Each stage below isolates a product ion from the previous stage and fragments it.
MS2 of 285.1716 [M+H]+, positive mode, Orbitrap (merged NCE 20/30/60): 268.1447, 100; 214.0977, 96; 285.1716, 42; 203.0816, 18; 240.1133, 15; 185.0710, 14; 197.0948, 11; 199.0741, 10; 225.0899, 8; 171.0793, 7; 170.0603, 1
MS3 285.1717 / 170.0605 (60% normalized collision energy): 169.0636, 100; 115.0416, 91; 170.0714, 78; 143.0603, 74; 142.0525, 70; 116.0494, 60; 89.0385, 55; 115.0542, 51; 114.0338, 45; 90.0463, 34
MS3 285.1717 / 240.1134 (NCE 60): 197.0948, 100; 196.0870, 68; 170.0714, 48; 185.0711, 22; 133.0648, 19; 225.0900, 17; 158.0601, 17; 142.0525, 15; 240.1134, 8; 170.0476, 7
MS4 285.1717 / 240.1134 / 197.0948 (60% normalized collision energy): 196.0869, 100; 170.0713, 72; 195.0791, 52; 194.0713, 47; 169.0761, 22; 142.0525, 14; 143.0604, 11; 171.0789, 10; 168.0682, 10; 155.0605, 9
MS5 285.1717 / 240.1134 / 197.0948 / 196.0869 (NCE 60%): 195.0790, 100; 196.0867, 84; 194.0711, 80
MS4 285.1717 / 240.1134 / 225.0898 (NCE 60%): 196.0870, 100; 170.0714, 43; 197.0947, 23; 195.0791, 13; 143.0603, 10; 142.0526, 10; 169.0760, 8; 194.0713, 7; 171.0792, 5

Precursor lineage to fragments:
C16H21N4O+, minus C5H13N3 gives C11H8NO+
C16H21N4O+, minus C2H7N gives C14H14N3O+, minus C2H3O gives C12H11N3+, minus H gives C12H10N3+
C16H21N4O+, minus C2H7N gives C14H14N3O+, minus CH3 gives C13H11N3O+
FORMULA	C16H20N4O
SMILES	COc1ccc(-c2ccnc(N3CCC(N)CC3)n2)cc1
NAME	1-[4-(4-methoxyphenyl)pyrimidin-2-yl]piperidin-4-amine
